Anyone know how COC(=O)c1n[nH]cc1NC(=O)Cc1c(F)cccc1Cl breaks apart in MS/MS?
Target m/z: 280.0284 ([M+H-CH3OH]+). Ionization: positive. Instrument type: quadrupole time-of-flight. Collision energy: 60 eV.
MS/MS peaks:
99.0234; 45
107.0303; 413
108.0379; 49
110.0353; 113
116.9903; 129
143.0068; 999
181.0393; 23
